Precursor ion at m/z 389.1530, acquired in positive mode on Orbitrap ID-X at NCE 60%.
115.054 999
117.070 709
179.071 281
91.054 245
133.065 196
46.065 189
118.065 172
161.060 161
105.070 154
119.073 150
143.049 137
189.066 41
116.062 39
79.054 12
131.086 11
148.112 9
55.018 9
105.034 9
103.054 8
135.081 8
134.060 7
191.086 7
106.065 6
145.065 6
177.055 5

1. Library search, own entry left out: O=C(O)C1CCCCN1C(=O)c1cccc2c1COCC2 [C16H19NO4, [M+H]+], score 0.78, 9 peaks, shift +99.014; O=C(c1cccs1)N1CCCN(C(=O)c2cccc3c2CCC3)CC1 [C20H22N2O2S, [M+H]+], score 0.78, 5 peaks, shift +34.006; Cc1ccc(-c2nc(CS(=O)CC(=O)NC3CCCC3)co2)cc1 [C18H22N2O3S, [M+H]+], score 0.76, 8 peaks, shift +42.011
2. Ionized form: [M+H]+
3. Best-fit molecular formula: C20H24N2O4S
4. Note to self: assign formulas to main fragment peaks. 161.060 C10H9O2+; 133.065 C9H9O+; 118.065 C8H8N+; 117.070 C9H9+; 115.054 C9H7+; 105.070 C8H9+; 91.054 C7H7+; 46.065 C2H8N+
5. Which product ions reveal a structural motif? 91.054 = benzyl/tropylium
6. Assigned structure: CN(C)C(CNS(=O)(=O)c1cc(C(=O)O)cc2c1CCC2)c1ccccc1
